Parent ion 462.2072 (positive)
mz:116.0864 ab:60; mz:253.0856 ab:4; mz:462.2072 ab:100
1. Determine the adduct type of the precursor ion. [M+H]+
2. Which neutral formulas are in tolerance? C26H30F3NOS (-0.2 ppm), C28H28FNO4 (-0.7 ppm), C22H29FN5O3P (+1.6 ppm), C25H29F2NO5 (-3.2 ppm); 86 CHNOPSFCl formulas within 5 ppm
3. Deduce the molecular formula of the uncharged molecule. C28H28FNO4
4. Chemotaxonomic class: Hydroxyflavonoids
5. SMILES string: CC1=C(c2cccc(O)c2)C(c2ccc(OCCN3CC(CF)C3)cc2)Oc2ccc(O)cc21
6. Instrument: Orbitrap ID-X
7. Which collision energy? NCE 20%
